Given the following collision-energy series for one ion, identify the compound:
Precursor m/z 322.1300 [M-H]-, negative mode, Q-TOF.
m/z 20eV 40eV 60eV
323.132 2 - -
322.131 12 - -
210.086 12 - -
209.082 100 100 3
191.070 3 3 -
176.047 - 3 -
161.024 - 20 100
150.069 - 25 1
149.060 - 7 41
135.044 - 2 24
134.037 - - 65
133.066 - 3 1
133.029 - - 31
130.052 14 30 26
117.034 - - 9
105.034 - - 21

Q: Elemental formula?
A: C16H21NO6
Q: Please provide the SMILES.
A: COc1ccc(CCC(=O)N2CCOCC2C(=O)O)cc1OC
